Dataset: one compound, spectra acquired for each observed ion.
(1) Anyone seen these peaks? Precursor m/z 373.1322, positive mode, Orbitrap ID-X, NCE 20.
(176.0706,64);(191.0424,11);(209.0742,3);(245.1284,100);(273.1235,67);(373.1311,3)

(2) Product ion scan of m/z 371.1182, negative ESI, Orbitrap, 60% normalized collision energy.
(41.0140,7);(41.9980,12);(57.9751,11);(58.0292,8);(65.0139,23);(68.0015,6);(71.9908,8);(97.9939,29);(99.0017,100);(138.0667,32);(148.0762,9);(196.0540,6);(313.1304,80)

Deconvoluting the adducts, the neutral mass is 372.1249 from 373.1322 as [M+H]+, 372.1255 from 371.1182 as [M-H]-.
Elemental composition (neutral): C18H20N4O3S
Major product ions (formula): from the [M-H]- precursor, 148.0762 C9H10NO-, 99.0017 C3H3N2S-, 97.9939 C3H2N2S-, 58.0292 C2H4NO-, 41.9980 CNO-
Structure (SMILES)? CC(=O)NCc1ccc(C(=O)N2CCCC2C(=O)Nc2nccs2)cc1
